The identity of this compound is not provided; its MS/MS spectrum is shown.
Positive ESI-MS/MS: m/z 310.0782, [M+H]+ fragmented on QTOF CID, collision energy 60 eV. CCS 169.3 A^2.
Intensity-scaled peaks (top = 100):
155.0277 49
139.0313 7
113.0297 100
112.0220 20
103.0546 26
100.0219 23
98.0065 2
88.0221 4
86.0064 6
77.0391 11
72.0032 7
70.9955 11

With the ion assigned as [M+H]+, the free molecule has mass 310.0782 - 1.0073 = 309.0709.
Of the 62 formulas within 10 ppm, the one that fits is C14H16ClN3OS (+2.1 ppm, RDBE 8).
Peak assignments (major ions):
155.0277 C6H7N2OS+, loss of C8H10ClN
139.0313 C8H8Cl+, loss of C6H9N3OS
113.0297 C5H7NS+, loss of C9H10ClN2O
112.0220 C5H6NS+, loss of C9H11ClN2O
103.0546 C8H7+, loss of C6H10ClN3OS
100.0219 C4H6NS+, loss of C10H11ClN2O
77.0391 C6H5+, loss of C8H12ClN3OS; phenyl
This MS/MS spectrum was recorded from Cc1ncc(CNC(=O)NC(C)c2ccc(Cl)cc2)s1, which has the formula C14H16ClN3OS.
